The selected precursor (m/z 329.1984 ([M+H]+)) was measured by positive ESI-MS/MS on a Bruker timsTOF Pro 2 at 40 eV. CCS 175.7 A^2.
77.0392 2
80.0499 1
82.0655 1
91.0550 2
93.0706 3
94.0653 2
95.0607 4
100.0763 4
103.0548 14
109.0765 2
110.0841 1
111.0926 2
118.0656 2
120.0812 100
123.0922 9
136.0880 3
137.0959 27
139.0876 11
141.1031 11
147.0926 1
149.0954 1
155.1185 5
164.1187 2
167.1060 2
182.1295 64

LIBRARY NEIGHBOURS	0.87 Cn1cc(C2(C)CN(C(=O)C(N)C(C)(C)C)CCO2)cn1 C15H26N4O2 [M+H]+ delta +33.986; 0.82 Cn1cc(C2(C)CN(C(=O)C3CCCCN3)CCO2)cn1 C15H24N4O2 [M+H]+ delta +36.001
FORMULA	C18H24N4O2
PRECURSOR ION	C18H25N4O2+
DIAGNOSTIC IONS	120.0812 = phenylalanine immonium; 100.0763 = methylene-morpholinium
SMILES	Cn1cc(C2(C)CN(C(=O)C(N)Cc3ccccc3)CCO2)cn1
